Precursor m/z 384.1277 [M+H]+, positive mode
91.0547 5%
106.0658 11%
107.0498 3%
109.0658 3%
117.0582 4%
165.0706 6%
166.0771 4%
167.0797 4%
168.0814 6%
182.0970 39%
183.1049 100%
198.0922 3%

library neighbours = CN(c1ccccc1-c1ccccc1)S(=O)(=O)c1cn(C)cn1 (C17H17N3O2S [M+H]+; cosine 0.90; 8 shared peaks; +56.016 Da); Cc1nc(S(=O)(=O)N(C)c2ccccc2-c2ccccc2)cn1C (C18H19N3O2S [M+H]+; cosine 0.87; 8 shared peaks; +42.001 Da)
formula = C21H21NO4S
fragments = 182.0970 C13H12N+; 166.0771 C13H10+; 165.0706 C13H9+; 106.0658 C7H8N+; 91.0547 C7H7+
diagnostic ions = 91.0547 = benzyl/tropylium
groups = methoxy, aniline nitrogen, sulfonamide, benzene ring
smiles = COc1ccc(OC)c(S(=O)(=O)Nc2ccccc2Cc2ccccc2)c1
instrument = Bruker timsTOF Pro 2
collision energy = 40 eV
ccs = 181.0
